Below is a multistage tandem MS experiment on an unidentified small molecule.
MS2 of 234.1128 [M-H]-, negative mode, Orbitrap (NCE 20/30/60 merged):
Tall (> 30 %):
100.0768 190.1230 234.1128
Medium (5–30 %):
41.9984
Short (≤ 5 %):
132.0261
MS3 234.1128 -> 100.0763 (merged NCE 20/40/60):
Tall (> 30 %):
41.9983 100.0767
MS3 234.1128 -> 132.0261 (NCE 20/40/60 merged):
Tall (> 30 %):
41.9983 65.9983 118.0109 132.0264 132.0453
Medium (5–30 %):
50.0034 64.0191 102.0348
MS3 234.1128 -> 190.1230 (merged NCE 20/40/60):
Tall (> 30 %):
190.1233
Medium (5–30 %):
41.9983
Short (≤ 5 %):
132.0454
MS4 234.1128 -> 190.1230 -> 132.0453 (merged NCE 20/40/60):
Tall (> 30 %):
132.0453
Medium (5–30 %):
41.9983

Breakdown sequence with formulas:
C13H16NO3- -(C8H6O2)-> C5H10NO-
C13H16NO3- -(CO2)-> C12H16NO- -(C4H10)-> C8H6NO-
Determine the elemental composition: C13H17NO3. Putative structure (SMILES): O=C(O)c1ccc(CNC(=O)C(C)(C)C)cc1. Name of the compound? 4-[(2,2-DIMETHYLPROPANAMIDO)METHYL]BENZOIC ACID.
